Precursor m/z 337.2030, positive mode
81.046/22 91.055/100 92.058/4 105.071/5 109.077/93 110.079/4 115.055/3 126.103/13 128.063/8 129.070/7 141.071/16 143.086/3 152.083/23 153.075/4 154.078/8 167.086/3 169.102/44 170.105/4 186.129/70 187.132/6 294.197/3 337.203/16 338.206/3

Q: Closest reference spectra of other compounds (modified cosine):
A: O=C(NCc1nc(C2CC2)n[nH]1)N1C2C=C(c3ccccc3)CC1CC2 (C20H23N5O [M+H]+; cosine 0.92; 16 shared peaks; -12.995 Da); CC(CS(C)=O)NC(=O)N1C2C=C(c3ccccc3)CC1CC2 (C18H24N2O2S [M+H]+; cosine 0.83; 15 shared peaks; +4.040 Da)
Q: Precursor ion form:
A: [M+H]+
Q: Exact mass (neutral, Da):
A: 336.1950
Q: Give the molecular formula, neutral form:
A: C20H24N4O
Q: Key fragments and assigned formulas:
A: 186.129 C13H16N+; 169.102 C13H13+; 152.083 C7H10N3O+; 141.071 C11H9+; 126.103 C6H12N3+; 109.077 C6H9N2+; 91.055 C7H7+; 81.046 C4H5N2+
Q: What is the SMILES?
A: CCn1ccc(CNC(=O)N2C3C=C(c4ccccc4)CC2CC3)n1
Q: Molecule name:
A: N-[(1-ethyl-1H-pyrazol-3-yl)methyl]-3-phenyl-8-azabicyclo[3.2.1]oct-2-ene-8-carboxamide
Q: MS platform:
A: Bruker timsTOF Pro 2
Q: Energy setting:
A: stepped 20/40/60 eV
Q: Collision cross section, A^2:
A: 185.5
